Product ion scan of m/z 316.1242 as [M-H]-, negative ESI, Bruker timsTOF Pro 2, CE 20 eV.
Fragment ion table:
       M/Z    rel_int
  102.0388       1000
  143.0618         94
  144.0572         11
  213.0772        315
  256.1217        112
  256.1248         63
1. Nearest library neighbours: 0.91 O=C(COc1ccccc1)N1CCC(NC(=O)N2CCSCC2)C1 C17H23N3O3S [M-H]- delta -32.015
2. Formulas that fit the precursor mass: C10H22F2N3O4P (-0.4 ppm), C9H18F3N5O4 (+1.2 ppm), C15H19N5OS (+1.4 ppm), C12H26ClFNO3P (-2.6 ppm), C7H15F4N9O (-6.6 ppm); 40 CHNOPSFCl formulas within 10 ppm
3. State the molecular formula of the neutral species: C15H19N5OS
4. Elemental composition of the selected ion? C15H18N5OS-
5. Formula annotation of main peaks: 256.1217 C13H14N5O-, 213.0772 C11H9N4O-, 102.0388 C4H8NS-
6. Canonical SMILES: CC(NC(=O)N1CCSCC1)c1ccc(-n2cncn2)cc1
